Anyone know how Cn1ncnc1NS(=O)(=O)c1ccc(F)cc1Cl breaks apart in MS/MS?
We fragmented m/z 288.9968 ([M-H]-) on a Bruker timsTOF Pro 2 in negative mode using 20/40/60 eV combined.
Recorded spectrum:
tall (above 30% of base peak): [95.037 288.997 [C9H7ClFN4O2S-]]
medium (5-30%): [96.045 97.052 [C3H5N4-] 253.020 [C9H6FN4O2S-]]
short (below 5%): [66.011 [C2N3-] 82.030 113.014 114.024 174.036 225.038 232.960]
Collision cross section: 154.5
